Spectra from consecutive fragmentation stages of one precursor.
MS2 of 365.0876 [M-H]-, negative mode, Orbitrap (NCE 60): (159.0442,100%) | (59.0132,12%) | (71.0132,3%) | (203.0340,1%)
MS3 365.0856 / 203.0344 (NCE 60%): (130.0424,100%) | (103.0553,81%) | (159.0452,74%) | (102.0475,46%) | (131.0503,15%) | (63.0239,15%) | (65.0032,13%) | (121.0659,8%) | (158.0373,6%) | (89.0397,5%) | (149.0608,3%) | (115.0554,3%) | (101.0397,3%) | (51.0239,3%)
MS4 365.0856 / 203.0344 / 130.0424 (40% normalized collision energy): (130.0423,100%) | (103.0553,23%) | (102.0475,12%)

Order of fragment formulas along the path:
C17H17O9-, minus C6H10O5 gives C11H7O4-, minus C2HO3 gives C9H6O-
1. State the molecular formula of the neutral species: C17H18O9
2. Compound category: Organooxygen compounds / Carbohydrates and carbohydrate conjugates
3. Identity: Isopsoralenoside
4. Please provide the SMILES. O=C(O)C=Cc1ccc2occc2c1OC1OC(CO)C(O)C(O)C1O
